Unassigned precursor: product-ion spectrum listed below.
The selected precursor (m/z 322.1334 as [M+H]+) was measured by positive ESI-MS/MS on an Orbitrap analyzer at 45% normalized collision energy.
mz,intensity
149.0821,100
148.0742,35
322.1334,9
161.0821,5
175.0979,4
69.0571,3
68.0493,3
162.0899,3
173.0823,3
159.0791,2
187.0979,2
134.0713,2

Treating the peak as [M+H]+ leaves a neutral of 322.1334 - 1.0073 = 321.1261 Da.
Mass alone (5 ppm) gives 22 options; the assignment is C14H19N5O2S, error +0.6 ppm, RDBE 8.
Breaking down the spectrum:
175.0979 C9H11N4+, loss of C5H9NO2S
161.0821 C8H9N4+, loss of C6H11NO2S
149.0821 C7H9N4+, loss of C7H11NO2S
148.0742 C7H8N4+, loss of C7H12NO2S
69.0571 C4H7N+, loss of C10H13N4O2S
68.0493 C4H6N+, loss of C10H14N4O2S
Fragment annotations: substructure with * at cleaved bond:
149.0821 *N(*)c1nccn2nc(C)cc12
148.0742 *N(*)c1nccn2nc(C)cc12
This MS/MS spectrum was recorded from Cc1cc2c(N3CCN(S(=O)(=O)C4CC4)CC3)nccn2n1, which has the formula C14H19N5O2S.
